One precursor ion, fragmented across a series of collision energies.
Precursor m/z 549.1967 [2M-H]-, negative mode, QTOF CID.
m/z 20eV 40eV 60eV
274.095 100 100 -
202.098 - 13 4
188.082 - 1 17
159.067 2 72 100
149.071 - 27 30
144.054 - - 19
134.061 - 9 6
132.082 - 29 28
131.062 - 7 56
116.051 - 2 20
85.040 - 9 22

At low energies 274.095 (C12H12N5O3-) dominates the spectrum; 159.067 (C8H7N4-) does so at high energies.
{"formula": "C12H13N5O3", "smiles": "OC(=O)CNC(=O)Cn1nnc(-c2ccccc2C)n1"}
